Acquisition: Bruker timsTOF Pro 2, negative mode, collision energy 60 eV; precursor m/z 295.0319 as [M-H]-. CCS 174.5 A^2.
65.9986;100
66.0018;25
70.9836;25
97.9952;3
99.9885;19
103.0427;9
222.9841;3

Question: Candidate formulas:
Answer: C13H13ClN2O2S (+1.9 ppm), C10H11ClF6O (-3.7 ppm), C13H7F3N2O3 (-5.7 ppm), C9H17N2O3PS2 (-8.9 ppm); 73 CHNOPSFCl formulas within 10 ppm
Question: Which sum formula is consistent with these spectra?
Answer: C13H13ClN2O2S
Question: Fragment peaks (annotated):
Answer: 103.0427 C7H5N-; 70.9836 C2HNS-
Question: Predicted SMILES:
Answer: CCC(NC(=O)c1csc(=O)[nH]1)c1cccc(Cl)c1
